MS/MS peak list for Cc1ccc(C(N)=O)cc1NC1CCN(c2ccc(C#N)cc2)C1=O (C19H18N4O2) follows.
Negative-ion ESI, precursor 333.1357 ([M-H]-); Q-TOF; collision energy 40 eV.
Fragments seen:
117.046 70 C7H5N2-
159.057 27 C9H7N2O-
173.072 5 C10H9N2O-
175.089 25 C10H11N2O-
185.074 7 C11H9N2O-
187.052 6 C10H7N2O2-
188.060 100 C10H8N2O2-
203.083 5 C11H11N2O2-
